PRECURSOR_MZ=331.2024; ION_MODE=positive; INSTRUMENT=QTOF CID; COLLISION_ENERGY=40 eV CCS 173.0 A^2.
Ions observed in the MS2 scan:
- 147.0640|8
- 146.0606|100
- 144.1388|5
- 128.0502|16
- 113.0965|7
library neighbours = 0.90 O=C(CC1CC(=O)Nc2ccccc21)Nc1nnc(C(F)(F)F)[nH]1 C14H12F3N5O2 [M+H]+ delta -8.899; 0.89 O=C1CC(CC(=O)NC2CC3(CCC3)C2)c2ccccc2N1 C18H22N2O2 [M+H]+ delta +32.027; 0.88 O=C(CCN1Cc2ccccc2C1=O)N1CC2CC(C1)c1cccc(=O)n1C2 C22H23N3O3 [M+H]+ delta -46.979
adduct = [M+H]+
formula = C19H26N2O3
precursor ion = C19H27N2O3+
fragments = 146.0606 C9H8NO+, 144.1388 C8H18NO+, 128.0502 C9H6N+, 113.0965 C7H13O+
smiles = c12ccccc1NC(=O)CC2CC(=O)N(C)CCC1CCOCC1
